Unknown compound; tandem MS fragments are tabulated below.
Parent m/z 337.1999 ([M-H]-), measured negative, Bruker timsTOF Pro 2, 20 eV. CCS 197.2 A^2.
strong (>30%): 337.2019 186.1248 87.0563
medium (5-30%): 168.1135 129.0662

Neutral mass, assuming [M-H]-: 337.1999 + 1.0073 = 338.2072 Da.
We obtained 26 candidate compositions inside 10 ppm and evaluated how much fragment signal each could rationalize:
C15H26N6O3 +1.6 ppm, 100%
C12H27FN6O4 -1.8 ppm, 100%
C13H31N4O4P -3.3 ppm, 100%
C10H27ClN10O +4.1 ppm, 100%
Tied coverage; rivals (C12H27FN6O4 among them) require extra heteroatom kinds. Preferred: C15H26N6O3, +1.6 ppm, RDBE 6.
Breaking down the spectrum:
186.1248 C8H16N3O2-, loss of C7H9N3O
168.1135 C8H14N3O-, loss of C7H11N3O2
129.0662 C5H9N2O2-, loss of C10H16N4O
87.0563 C3H7N2O-, loss of C12H18N4O2
Proposed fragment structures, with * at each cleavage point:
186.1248 *N1CCOC(CN(C)CC(N)=O)C1
87.0563 *N(C)CC(N)=O
Pretty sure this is CC(C)n1ccc(NC(=O)N2CCOC(CN(C)CC(N)=O)C2)n1 - formula checks out as C15H26N6O3.
